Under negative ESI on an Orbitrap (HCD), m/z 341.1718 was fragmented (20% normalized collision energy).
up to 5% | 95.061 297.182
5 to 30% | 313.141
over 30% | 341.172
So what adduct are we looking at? [M-H]-. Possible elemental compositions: C16H32ClFO2S (-1.4 ppm), C19H31ClOS (+1.9 ppm), C11H27ClN6O4 (+2.5 ppm), C15H21F3N6 (+3.2 ppm), C17H22N6O2 (-3.9 ppm); 23 CHNOPSFCl formulas within 5 ppm. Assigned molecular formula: C17H22N6O2. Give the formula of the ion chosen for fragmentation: C17H21N6O2-. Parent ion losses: C2H4 (ethylene) to 313.141; CO2 (carbon dioxide) to 297.182. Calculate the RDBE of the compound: 10. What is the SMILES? c1(C)cc(C)nn1CCCNc1nc2cc(C(=O)O)cnc2n1CC.
